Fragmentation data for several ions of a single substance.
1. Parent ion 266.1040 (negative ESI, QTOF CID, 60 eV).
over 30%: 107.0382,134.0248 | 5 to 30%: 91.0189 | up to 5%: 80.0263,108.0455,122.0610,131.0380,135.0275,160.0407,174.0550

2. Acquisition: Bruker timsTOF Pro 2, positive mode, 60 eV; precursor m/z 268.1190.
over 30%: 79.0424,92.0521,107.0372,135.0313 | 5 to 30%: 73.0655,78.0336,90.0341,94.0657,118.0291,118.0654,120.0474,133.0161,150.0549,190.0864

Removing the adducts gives 267.1113 from 266.1040 as [M-H]-, 267.1117 from 268.1190 as [M+H]+.
Which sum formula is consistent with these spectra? C13H17NO5. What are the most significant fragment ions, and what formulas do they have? from the [M-H]- precursor, 174.0550 C10H8NO2-; 134.0248 C7H4NO2-; 108.0455 C6H6NO-; 107.0382 C6H5NO-; 91.0189 C6H3O-. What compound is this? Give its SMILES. CCC(OC)C(=O)Nc1ccc(C(=O)O)c(OC)c1. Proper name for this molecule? 2-methoxy-4-(2-methoxybutanamido)benzoic acid.
